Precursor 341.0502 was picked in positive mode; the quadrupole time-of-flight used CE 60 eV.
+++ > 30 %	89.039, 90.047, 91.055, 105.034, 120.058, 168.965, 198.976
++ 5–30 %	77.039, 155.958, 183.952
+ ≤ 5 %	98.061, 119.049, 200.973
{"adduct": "[M+H]+", "formula": "C14H17BrN2O3", "smiles": "COc1cc(Br)cc(CNC(=O)C2(C)CCNC2=O)c1"}
